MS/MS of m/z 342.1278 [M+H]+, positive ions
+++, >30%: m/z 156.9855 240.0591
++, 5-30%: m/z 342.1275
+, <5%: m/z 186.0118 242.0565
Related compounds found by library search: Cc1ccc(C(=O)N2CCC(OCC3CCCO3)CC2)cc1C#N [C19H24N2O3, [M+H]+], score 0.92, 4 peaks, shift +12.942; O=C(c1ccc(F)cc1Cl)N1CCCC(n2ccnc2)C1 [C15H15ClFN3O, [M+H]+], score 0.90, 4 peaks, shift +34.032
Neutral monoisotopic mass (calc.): 341.1194
MolecularFormula: C17H21ClFNO3
Deduced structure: c1ccc(Cl)c(C(=O)N2CCC(OCC3CCCO3)CC2)c1F
MS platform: Bruker timsTOF Pro 2
Which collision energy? 20 eV
Collision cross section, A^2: 170.0
